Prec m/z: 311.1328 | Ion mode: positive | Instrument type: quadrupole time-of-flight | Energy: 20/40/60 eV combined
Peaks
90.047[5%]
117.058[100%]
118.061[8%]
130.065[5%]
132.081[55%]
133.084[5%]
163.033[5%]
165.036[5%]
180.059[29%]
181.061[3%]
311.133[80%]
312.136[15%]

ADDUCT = [M+H]+
FRAGMENTS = 180.059 C8H10N3S+; 132.081 C9H10N+; 117.058 C8H7N+
FORMULA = C17H18N4S
GROUPS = aniline nitrogen, pyridine, thiophene, pyrimidine
NAME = 6-ethyl-N-{[1-(pyridin-2-yl)cyclopropyl]methyl}thieno[2,3-d]pyrimidin-4-amine
SMILES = c1ccc(C2(CNc3ncnc4sc(CC)cc34)CC2)nc1
